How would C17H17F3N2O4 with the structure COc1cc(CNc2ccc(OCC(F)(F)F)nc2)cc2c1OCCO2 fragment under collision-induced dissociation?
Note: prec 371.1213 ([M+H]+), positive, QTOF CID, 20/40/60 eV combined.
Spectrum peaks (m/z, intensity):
m/z	77.0388	91.0546	120.0208	151.0756	153.0547	161.0604	179.0709	371.1226
abundance	7	3	4	4	6	3	100	72
